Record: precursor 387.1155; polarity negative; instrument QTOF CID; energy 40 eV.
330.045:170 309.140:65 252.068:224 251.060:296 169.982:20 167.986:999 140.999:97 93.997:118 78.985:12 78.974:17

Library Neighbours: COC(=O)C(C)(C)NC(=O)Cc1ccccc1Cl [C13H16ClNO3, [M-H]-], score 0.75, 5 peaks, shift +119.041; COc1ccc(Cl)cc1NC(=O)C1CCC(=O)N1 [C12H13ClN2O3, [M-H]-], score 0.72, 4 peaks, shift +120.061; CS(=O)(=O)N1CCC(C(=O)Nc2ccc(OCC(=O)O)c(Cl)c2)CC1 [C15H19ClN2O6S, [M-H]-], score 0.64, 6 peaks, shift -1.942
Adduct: [M-H]-
Candidate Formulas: C25H21ClO2 (-0.6 ppm), C17H25ClN2O4S (+1.1 ppm), C11H20F3N6O4P (-2.1 ppm); 150 CHNOPSFCl formulas within 10 ppm
Formula: C17H25ClN2O4S
Fragments: 330.045 C13H15ClN2O4S-, 251.060 C12H12ClN2O2-, 167.986 C7H3ClNO2-
Smiles: CC(C)COc1ccc(NC(=O)C2CCN(S(C)(=O)=O)CC2)cc1Cl
